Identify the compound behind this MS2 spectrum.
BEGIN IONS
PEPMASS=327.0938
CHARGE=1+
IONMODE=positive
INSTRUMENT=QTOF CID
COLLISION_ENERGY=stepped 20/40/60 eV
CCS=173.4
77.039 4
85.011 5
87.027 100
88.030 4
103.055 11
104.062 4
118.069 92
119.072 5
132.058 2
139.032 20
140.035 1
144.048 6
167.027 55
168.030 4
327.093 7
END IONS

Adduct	[M+H]+
Diagnostic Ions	77.039 = phenyl
Formula	C15H19ClN2O2S
Rdbe	7
Groups	urea, thioether, benzene ring, aryl chloride
Smiles	CN(C(=O)NCc1cc(Cl)cc2c1OCC2)C1CCSC1
